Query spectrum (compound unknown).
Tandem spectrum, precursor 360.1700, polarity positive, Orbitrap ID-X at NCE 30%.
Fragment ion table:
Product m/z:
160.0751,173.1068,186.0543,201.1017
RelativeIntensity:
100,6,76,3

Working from [M+H]+: M = 360.1700 - 1.0073 = 359.1627 Da.
5 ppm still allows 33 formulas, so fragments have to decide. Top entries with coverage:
C12H19F2N9O2 -0.7 ppm, 59%
C22H21N3O2 -1.8 ppm, 100%
C14H23ClFN7O -2.6 ppm, 98%
C9H20F3N9O3 -3.9 ppm, 100%
Result: C22H21N3O2 (-1.8 ppm, RDBE 14). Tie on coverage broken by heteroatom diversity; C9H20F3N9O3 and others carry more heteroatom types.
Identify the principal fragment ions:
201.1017 C12H13N2O+, loss of C10H9NO
186.0543 C11H8NO2+, loss of C11H14N2
173.1068 C11H13N2+, loss of C11H9NO2
160.0751 C10H10NO+, loss of C12H12N2O
The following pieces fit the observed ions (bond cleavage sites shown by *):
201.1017 *C(=O)Nc1cccc2c1ccn2C(C)C
186.0543 *C(=O)c1cn(C)c(=O)c2ccccc12
173.1068 *Nc1cccc2c1ccn2C(C)C
160.0751 *c1cn(C)c(=O)c2ccccc12
Match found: C22H21N3O2 / C(C)(C)n1ccc2c(NC(=O)c3cn(C)c(=O)c4ccccc34)cccc21
